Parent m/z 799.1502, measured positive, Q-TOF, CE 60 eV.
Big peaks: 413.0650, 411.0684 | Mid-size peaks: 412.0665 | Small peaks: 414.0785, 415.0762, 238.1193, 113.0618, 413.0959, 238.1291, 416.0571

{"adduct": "[2M+Na]+", "neutral_mass": "388.0786", "formula": "C19H21BrN2O2", "smiles": "CC1(c2ccccc2)CCN(C(=O)CCn2cc(Br)ccc2=O)C1"}
